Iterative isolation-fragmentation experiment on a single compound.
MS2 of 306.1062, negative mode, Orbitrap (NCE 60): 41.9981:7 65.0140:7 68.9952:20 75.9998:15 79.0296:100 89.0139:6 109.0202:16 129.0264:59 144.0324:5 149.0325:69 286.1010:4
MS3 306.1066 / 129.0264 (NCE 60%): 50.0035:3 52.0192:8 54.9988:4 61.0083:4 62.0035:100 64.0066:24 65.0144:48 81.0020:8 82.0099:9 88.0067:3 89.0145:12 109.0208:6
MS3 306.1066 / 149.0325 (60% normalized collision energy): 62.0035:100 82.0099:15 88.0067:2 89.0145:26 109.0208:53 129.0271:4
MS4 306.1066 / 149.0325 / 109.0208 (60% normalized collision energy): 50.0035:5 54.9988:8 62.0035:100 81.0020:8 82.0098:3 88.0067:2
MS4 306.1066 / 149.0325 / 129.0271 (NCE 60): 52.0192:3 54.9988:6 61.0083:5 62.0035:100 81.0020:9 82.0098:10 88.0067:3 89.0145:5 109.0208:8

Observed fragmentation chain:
C12H15F3N3O3-, minus C7H12FNO3 gives C5H3F2N2-
C12H15F3N3O3-, minus C7H11NO3 gives C5H4F3N2-, minus F2H2 gives C5H2FN2-
C12H15F3N3O3-, minus C7H11NO3 gives C5H4F3N2-, minus FH gives C5H3F2N2-
Note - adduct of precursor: [M-H]-. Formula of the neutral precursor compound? C12H16F3N3O3. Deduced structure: Cc1c(C(=O)NC2(CCO)CCOC2)n[nH]c1C(F)(F)F.
